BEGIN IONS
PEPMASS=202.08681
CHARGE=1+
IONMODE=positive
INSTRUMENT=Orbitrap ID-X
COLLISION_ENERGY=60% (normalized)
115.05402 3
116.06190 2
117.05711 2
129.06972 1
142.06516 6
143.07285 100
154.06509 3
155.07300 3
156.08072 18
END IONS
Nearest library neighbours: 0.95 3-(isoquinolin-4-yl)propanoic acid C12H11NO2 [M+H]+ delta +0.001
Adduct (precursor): [M+H]+
Neutral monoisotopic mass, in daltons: 201.0790
Formulas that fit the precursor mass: C5H11N7S (-0.7 ppm), C4H13ClFN5O (+1.3 ppm), C7H14F3NS (-1.8 ppm), C12H11NO2 (+2.8 ppm), C9H12FNO3 (-2.9 ppm)
Q: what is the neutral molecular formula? C12H11NO2
What's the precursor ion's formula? C12H12NO2+
Main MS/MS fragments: 156.08072 C11H10N+; 155.07300 C11H9N+; 154.06509 C11H8N+; 143.07285 C10H9N+; 142.06516 C10H8N+
Detected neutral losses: CH2O2 (formic acid (or H2O + CO)) to 156.08072, C2H4O2 (acetic acid) to 142.06516
Calc. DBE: 8
SMILES: O=C(O)CCc1ccnc2ccccc12
Name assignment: 4-quinolinepropanoic acid
